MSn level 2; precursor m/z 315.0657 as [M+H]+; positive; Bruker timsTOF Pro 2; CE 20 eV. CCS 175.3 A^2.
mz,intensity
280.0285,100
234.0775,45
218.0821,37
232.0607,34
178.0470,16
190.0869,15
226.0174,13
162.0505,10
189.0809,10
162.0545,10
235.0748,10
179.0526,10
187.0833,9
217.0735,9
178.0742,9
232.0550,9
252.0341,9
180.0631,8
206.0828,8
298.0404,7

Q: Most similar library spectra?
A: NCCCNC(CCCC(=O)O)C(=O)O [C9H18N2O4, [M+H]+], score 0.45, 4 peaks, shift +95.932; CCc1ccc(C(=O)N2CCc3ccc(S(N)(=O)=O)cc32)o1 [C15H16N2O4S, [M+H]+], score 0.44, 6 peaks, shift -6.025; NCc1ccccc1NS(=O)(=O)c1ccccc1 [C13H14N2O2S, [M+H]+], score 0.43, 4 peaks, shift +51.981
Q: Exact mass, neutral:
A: 314.0573
Q: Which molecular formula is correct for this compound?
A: C12H14N2O6S
Q: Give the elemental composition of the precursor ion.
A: C12H15N2O6S+
Q: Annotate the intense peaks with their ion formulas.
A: 280.0285 C12H10NO5S+; 234.0775 C12H12NO4+; 218.0821 C12H12NO3+
Q: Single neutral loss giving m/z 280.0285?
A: H5NO
Q: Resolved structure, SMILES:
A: C1(C(=O)O)CC1C(=O)Nc1cc(S(N)(=O)=O)ccc1OC
